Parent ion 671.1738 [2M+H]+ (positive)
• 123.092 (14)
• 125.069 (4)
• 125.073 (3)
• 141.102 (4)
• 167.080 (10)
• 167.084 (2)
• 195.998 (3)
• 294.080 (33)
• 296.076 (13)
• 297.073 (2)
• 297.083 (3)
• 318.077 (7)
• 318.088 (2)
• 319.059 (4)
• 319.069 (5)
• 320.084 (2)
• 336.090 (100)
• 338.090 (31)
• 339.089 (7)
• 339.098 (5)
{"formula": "C16H15ClFN3O2", "smiles": "O=C1CC2CCC(CN1)N2C(=O)c1[nH]c2ccc(F)cc2c1Cl", "instrument": "Bruker timsTOF Pro 2", "collision_energy": "40 eV", "ccs": "242.8"}
